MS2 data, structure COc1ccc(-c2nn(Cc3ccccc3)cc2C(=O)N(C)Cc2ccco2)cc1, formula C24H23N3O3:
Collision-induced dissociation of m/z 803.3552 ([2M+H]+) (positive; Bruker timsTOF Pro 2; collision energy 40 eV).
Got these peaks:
81.034|30
201.067|28
291.114|300
345.161|32
402.182|1000
Collision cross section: 278.4
